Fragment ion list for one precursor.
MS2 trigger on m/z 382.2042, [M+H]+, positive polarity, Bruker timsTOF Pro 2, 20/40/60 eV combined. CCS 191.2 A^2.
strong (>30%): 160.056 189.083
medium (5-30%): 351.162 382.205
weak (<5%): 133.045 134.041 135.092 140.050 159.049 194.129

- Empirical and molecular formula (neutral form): C21H24FN5O
- Annotation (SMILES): Cc1c(C2C(CNCc3ccc(F)c4cccnc34)CC(=O)N2C)cnn1C
